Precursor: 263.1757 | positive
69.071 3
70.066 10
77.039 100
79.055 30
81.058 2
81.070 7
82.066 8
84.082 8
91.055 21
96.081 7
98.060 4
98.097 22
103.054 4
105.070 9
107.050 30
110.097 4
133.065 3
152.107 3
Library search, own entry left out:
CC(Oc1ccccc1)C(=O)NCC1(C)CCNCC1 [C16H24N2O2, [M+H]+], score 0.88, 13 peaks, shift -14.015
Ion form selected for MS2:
[M+H]+
Empirical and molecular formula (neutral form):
C15H22N2O2
Formula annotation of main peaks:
107.050 C7H7O+; 98.097 C6H12N+; 91.055 C7H7+; 79.055 C6H7+; 77.039 C6H5+
Are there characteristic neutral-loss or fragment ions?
84.082 = tetrahydropyridinium (piperidine type), 77.039 = phenyl
Which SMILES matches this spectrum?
NCCC(=O)N1CCCC(COc2ccccc2)C1
Instrument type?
Bruker timsTOF Pro 2
CE:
60 eV
Collision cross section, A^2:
159.5
